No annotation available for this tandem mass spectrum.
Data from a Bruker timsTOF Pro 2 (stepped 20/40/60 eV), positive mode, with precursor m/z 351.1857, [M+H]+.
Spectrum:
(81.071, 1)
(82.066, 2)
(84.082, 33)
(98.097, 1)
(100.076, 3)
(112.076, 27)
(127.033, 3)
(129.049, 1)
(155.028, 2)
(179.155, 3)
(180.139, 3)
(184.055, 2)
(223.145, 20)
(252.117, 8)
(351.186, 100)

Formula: C17H26N4O2S
Groups: amide, lactam, piperidine
Smiles: CC(C)c1nnc(C(=O)N2CCC(CN3CCCCC3=O)CC2)s1
Name: 1-({1-[5-(propan-2-yl)-1,3,4-thiadiazole-2-carbonyl]piperidin-4-yl}methyl)piperidin-2-one
